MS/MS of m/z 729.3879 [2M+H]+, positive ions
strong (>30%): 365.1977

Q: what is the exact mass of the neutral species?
364.1899
Neutral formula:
C21H24N4O2
Identify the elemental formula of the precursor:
C42H49N8O4+
Write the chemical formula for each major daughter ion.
365.1977 C21H25N4O2+
MS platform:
Bruker timsTOF Pro 2
CE:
40 eV
Collision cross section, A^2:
290.1
